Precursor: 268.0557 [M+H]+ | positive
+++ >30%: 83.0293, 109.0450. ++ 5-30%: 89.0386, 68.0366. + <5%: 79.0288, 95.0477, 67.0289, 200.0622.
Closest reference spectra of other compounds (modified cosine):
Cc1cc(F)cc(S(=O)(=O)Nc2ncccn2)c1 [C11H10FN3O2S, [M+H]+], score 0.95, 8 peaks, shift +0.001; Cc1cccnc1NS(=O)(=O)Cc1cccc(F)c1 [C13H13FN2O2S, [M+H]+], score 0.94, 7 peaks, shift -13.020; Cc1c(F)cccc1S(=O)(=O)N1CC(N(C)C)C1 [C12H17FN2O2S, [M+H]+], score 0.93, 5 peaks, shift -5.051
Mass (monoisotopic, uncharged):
267.0478
Candidate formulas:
C6H13F4N3S2 (-1.0 ppm), C11H10FN3O2S (+2.4 ppm), C10H15ClFNO2S (-4.4 ppm), C7H10FN3O7 (-6.9 ppm); 33 CHNOPSFCl formulas within 10 ppm
Give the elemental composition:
C11H10FN3O2S
Fingerprint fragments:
109.0450 = fluorobenzyl
Which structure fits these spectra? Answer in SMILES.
Cc1c(F)cccc1S(=O)(=O)Nc1ncccn1
Compound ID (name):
3-fluoro-2-methyl-N-(pyrimidin-2-yl)benzene-1-sulfonamide
Instrument:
Bruker timsTOF Pro 2
Which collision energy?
60 eV
CCS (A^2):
153.1
